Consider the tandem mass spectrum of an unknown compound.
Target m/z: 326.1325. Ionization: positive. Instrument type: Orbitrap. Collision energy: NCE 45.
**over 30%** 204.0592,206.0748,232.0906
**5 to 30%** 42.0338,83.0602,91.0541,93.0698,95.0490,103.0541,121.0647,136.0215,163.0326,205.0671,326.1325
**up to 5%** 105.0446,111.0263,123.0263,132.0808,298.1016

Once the [M+H]+ adduct is accounted for, M = 326.1325 - 1.0073 = 325.1252 Da.
formula_candidates=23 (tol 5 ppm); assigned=C18H19N3OS; error=+1.0 ppm; rdbe=11
Breaking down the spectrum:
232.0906 C12H14N3S+, loss of C6H6O
206.0748 C10H12N3S+, loss of C8H8O
204.0592 C10H10N3S+, loss of C8H10O
123.0263 C7H7S+, loss of C11H13N3O
121.0647 C8H9O+, loss of C10H11N3S
103.0541 C8H7+, loss of C10H13N3OS
95.0490 C6H7O+, loss of C12H13N3S
93.0698 C7H9+, loss of C11H11N3OS
91.0541 C7H7+, loss of C11H13N3OS
Give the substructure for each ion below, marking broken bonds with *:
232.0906 *CCSc1nnc(C)n1-c1cccc(C)c1
206.0748 *Sc1nnc(C)n1-c1cccc(C)c1
204.0592 *Sc1nnc(C)n1-c1cccc(C)c1
121.0647 *CCOc1ccccc1
Verdict: 3-methyl-4-(3-methylphenyl)-5-(2-phenoxyethylsulfanyl)-1,2,4-triazole, formula C18H19N3OS, SMILES Cc1cccc(-n2c(C)nnc2SCCOc2ccccc2)c1.
